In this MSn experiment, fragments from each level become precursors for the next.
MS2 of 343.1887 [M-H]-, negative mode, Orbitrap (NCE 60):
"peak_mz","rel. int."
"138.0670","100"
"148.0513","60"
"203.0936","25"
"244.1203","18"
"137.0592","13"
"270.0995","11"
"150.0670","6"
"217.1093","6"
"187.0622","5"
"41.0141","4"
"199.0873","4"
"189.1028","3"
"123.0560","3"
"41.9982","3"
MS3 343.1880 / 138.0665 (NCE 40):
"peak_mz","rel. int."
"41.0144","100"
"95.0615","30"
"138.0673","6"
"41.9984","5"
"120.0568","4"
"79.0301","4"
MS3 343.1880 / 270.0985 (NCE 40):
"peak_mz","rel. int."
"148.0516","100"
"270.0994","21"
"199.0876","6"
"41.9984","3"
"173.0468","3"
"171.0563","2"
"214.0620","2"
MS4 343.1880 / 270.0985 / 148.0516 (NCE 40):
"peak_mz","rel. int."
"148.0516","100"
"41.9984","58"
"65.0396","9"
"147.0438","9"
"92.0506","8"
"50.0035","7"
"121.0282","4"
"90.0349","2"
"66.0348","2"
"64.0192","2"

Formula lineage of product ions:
C17H23N6O2-, minus C4H11N gives C13H12N5O2-, minus C6H6N2O gives C7H6N3O-
Q: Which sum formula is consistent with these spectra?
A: C17H24N6O2
Q: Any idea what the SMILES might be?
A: Cc1nc(-n2nc(C3CC3)cc2NC(=O)NC(C)(C)C)[nH]c(=O)c1C
